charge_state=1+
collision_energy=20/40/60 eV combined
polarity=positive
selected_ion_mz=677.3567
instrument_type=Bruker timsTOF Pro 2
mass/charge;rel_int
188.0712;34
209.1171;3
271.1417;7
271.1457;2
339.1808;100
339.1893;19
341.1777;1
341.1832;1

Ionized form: [2M+H]+. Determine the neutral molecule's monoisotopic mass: 338.1743. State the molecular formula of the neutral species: C19H22N4O2. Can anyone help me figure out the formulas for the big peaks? 339.1808 C19H23N4O2+; 188.0712 C11H10NO2+. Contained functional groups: amide; lactam; benzene ring; piperidine; imidazole. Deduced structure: CC1(C)C(=O)Nc2ccc(C(=O)N3CCC(n4ccnc4)CC3)cc21.
